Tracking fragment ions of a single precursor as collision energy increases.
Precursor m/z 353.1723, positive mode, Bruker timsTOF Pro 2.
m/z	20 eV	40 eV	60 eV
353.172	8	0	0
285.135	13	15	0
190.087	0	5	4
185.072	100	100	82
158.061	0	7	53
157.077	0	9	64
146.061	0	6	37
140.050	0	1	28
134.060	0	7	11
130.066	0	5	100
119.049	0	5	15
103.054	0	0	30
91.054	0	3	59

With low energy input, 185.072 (C11H9N2O+) is the prominent product ion; with high energy input, 130.066 (C9H8N+) is.
ADDUCT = [M+H]+
FRAGMENTS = 285.135 C15H17N4O2+, 185.072 C11H9N2O+, 158.061 C10H8NO+, 157.077 C10H9N2+, 146.061 C9H8NO+, 140.050 C10H6N+, 134.060 C8H8NO+, 130.066 C9H8N+
FORMULA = C18H20N6O2
SMILES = COC1CN(C(=O)c2ccccc2Cn2cccn2)CC1c1c[nH]nn1
NAME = 4-[(3S,4S)-4-methoxy-1-{2-[(1H-pyrazol-1-yl)methyl]benzoyl}pyrrolidin-3-yl]-1H-1,2,3-triazole
